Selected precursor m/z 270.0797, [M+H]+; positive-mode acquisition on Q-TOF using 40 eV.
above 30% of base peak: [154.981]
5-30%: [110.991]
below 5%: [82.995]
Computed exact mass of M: 269.0722. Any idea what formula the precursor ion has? C12H16NO4S+. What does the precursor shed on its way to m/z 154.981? C6H13NO. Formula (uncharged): C12H15NO4S. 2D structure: CN(CC1CCOC1)C(=O)c1ccc(C(=O)O)s1.
